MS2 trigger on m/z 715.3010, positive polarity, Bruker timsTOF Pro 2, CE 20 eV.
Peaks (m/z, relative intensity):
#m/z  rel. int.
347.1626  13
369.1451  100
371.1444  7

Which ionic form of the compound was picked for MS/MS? [2M+Na]+
Empirical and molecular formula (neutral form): C15H26N2O5S
Proposed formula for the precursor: C30H52N4NaO10S2+
